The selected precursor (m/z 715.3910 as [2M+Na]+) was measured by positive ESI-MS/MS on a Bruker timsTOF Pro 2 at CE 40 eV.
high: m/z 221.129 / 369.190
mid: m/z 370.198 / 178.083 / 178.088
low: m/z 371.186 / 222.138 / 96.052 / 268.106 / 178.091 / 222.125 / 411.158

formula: C18H26N4O3
fragments: 369.190 C18H26N4NaO3+; 221.129 C12H17N2O2+; 178.088 C10H12NO2+
groups: amide, tertiary amine, furan
smiles: Cc1ccoc1C(=O)N1CCCN(Cc2noc(C(C)(C)C)n2)CC1
